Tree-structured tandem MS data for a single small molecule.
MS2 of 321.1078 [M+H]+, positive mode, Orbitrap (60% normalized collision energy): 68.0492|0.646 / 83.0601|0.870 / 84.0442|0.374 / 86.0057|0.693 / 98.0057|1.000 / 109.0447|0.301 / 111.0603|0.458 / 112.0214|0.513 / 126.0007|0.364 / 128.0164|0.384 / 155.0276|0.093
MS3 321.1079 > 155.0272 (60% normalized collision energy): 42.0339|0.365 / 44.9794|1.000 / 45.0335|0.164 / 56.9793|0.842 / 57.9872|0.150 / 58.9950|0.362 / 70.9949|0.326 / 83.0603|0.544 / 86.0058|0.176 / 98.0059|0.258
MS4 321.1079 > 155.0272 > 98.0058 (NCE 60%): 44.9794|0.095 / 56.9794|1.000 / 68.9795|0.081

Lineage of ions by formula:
C13H19F2N2O3S+ -(C7H12F2O2)-> C6H7N2OS+ -(C2H3NO)-> C4H4NS+
FORMULA: C13H18F2N2O3S
SMILES: COCc1ncc(C(=O)NCC2(O)CCC(F)(F)CC2)s1
